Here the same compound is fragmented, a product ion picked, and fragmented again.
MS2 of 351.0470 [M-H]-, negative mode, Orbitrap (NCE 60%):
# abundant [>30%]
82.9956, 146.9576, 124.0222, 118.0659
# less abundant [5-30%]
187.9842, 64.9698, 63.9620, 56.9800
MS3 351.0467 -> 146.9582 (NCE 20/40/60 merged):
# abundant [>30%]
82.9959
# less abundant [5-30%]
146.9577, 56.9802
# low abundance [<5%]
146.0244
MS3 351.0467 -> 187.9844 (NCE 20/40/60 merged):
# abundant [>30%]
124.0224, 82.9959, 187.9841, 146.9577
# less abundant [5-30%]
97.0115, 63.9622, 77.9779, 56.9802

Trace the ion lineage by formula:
C15H15N2O4S2- -(C11H12N2O2)-> C4H3O2S2-
C15H15N2O4S2- -(C9H9NO2)-> C6H6NO2S2-
FORMULA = C15H16N2O4S2
SMILES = O=C(O)c1cc(S(=O)(=O)N2CCN(c3ccccc3)CC2)cs1
